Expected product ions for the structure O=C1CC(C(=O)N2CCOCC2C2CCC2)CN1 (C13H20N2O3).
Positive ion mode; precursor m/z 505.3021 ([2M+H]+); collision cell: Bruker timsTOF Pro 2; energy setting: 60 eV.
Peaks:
over 30%: 126.055 [C6H8NO2+]
5 to 30%: 253.155 [C13H21N2O3+],224.129 [C12H18NO3+],196.134 [C11H18NO2+],173.091 [C7H13N2O3+],170.081 [C8H12NO3+],155.082 [C7H11N2O2+],144.066 [C6H10NO3+],142.123 [C8H16NO+],98.060 [C5H8NO+],84.045 [C4H6NO+],81.070 [C6H9+]
up to 5%: 156.067 [C7H10NO3+],138.056 [C7H8NO2+],128.071 [C6H10NO2+],112.039 [C5H6NO2+],79.055 [C6H7+]
CCS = 220.7
